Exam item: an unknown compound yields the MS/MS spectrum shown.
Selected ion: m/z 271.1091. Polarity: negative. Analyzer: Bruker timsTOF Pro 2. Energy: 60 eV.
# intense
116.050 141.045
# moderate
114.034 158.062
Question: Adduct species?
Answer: [M-H]-
Question: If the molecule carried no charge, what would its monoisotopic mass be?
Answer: 272.1161
Question: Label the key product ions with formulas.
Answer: 141.045 C9H5N2-; 116.050 C8H6N-; 114.034 C8H4N-
Question: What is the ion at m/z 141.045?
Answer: C9H5N2-
Question: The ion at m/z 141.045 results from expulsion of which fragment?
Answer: C6H10O3
Question: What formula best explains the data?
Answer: C15H16N2O3
Question: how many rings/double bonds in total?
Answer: 9
Question: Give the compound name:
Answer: 2-cyclopropyl-2-[(1H-indol-7-yl)formamido]propanoic acid
Question: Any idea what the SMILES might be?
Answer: CC(NC(=O)c1cccc2cc[nH]c12)(C(=O)O)C1CC1
